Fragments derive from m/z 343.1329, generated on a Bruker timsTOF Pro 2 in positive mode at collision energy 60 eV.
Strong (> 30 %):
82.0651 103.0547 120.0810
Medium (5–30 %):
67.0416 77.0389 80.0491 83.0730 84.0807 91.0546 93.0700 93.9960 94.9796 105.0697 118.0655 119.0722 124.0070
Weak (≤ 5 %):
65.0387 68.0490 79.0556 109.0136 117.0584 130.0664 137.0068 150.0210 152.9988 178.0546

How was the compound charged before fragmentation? [M+H]+. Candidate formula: C15H22N2O5S. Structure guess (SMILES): COC1CCN(S(=O)(=O)NC(Cc2ccccc2)C(=O)O)CC1. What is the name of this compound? (2S)-2-{[(4-methoxypiperidin-1-yl)sulfonyl]amino}-3-phenylpropanoic acid.
